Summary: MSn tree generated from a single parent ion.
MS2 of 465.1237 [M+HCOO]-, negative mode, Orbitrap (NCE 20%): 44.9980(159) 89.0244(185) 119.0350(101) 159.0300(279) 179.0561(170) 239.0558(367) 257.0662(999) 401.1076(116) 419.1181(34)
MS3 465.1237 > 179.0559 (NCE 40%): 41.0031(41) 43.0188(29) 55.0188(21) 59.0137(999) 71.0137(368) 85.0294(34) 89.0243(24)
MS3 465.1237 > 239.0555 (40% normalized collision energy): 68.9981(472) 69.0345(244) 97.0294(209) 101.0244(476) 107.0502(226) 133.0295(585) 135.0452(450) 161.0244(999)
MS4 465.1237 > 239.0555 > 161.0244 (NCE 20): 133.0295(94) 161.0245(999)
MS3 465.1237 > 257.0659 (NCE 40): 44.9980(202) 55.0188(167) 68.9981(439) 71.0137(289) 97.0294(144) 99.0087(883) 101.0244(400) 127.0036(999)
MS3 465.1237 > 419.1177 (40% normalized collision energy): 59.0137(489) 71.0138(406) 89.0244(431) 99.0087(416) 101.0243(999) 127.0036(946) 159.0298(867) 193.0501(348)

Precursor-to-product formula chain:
C18H25O14- -(C12H14O8)-> C6H11O6-
C18H25O14- -(C7H14O8)-> C11H11O6- -(C2H6O3)-> C9H5O3-
C18H25O14- -(C7H12O7)-> C11H13O7-
C18H25O14- -(CH2O2)-> C17H23O12-
Q: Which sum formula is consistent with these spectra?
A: C17H24O12
Q: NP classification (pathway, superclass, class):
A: Terpenoids / Monoterpenoids / Iridoids monoterpenoids
Q: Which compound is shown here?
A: Sesamoside
Q: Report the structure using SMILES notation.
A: COC(=O)C1=COC(OC2OC(CO)C(O)C(O)C2O)C2C3(C)OC3C(O)C12O
Q: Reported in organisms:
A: Sesamum angolense, Phlomoides tuberosa, among others
